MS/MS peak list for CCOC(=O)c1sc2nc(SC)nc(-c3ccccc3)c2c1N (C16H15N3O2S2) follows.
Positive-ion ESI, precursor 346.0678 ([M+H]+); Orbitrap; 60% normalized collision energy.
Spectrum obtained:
**+++ (> 30 %)** 165.0447; 172.0215; 197.0166; 224.0279; 245.0203; 257.0076; 272.0311; 300.0261
**++ (5–30 %)** 193.0635; 199.0324; 242.0384; 258.0153
